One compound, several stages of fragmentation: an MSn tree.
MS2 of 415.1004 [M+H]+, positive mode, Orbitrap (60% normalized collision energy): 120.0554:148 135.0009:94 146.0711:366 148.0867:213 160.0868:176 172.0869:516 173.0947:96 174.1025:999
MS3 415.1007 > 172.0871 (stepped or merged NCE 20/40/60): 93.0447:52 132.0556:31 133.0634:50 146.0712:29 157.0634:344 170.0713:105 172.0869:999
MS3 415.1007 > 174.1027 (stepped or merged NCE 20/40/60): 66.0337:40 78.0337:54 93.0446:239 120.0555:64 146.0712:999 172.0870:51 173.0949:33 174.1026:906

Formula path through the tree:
C18H19N6O2S2+ -(C8H9N3O2S2)-> C10H10N3+
C18H19N6O2S2+ -(C8H7N3O2S2)-> C10H12N3+
{"formula": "C18H18N6O2S2", "name": "4-[(3-{3-ETHYL-3H-IMIDAZO[4,5-B]PYRIDIN-2-YL}PYRROLIDIN-1-YL)SULFONYL]-2,1,3-BENZOTHIADIAZOLE", "smiles": "CCn1c(C2CCN(S(=O)(=O)c3cccc4nsnc34)C2)nc2cccnc21"}
